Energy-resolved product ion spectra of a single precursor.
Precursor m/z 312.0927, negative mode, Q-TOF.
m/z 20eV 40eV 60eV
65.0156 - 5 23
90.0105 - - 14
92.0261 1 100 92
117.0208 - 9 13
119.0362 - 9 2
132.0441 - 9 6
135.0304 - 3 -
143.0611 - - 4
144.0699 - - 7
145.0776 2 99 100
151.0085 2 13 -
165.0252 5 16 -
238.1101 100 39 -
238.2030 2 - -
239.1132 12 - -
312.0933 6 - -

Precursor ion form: [M-H]-
Assign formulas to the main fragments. 165.0252 C6H5N4S-; 151.0085 C5H3N4S-; 117.0208 C5HN4-; 92.0261 C4H2N3-; 90.0105 C4N3-
Based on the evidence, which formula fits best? C15H15N5OS
Structure, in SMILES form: Cc1ccc(NC(=O)CSc2ncc(C#N)c(N)n2)cc1C
Which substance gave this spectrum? 2-[(4-amino-5-cyanopyrimidin-2-yl)sulfanyl]-N-(3,4-dimethylphenyl)acetamide
